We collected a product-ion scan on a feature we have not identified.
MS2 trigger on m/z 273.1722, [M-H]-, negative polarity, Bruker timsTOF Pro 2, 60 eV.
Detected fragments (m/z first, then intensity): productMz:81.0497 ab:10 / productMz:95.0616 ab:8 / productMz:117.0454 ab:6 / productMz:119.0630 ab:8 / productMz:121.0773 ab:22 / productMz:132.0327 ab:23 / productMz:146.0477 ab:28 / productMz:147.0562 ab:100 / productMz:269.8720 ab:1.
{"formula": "C15H22N4O", "smiles": "Cc1cc(NC(=O)N2CC(N)C3(CCC3)C2)c(C)cn1"}
